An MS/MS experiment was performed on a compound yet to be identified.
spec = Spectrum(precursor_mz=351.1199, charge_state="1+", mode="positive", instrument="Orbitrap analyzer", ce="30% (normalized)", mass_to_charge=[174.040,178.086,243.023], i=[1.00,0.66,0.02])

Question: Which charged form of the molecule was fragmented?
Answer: [M+H]+
Question: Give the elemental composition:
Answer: C17H22N2O2S2
Question: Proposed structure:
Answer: COc1ccc(NC(=O)CCSc2nc(C(C)(C)C)cs2)cc1
